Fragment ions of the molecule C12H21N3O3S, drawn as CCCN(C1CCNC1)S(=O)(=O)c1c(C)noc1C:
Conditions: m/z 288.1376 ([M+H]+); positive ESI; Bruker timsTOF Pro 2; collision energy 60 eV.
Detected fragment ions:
68.051, 0.36 [C4H6N+]
69.059, 0.03 [C4H7N+]
70.066, 1.00 [C4H8N+]
71.061, 0.08
82.067, 0.08 [C5H8N+]
85.077, 0.07 [C4H9N2+]
96.080, 0.10 [C6H10N+]
98.097, 0.12 [C6H12N+]
99.093, 0.58 [C5H11N2+]
117.995, 0.15 [C3H4NO2S+]
125.109, 0.03 [C7H13N2+]
127.123, 0.19 [C7H15N2+]
CCS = 164.1
